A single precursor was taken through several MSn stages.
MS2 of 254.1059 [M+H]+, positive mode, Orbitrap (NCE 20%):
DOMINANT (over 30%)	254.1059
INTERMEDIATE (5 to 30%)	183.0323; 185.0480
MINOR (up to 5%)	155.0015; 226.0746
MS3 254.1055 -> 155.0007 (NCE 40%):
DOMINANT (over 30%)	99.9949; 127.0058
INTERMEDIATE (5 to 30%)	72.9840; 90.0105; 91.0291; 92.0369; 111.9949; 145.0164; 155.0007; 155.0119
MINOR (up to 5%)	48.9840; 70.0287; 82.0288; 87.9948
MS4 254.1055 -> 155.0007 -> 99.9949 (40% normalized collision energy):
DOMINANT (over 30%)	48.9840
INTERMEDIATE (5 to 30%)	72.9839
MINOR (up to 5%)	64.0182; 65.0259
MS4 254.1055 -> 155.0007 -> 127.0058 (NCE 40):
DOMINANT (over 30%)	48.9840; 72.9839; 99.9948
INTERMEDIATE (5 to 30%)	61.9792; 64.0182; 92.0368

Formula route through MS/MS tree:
C12H17ClN3O+ -(C6H13N)-> C6H4ClN2O+ -(C2HNO)-> C4H3ClN+
C12H17ClN3O+ -(C6H13N)-> C6H4ClN2O+ -(CO)-> C5H4ClN2+
Formula: C12H16ClN3O
Smiles: C(C)Nc1ncc(C(=O)N2CCCC2)cc1Cl
